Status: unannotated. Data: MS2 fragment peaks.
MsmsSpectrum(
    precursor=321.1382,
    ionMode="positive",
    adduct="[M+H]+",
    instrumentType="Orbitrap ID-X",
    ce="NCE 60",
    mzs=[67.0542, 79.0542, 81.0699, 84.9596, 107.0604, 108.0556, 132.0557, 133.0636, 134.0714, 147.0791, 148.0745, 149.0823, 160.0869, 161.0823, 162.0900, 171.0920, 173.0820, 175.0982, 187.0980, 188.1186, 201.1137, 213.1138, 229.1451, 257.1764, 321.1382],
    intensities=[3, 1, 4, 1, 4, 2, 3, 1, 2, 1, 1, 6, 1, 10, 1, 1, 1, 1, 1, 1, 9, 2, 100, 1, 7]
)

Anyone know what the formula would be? C15H20N4O2S. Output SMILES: Cc1nc(N2CCCC3(CCS(=O)(=O)C3)C2)c2cc[nH]c2n1.
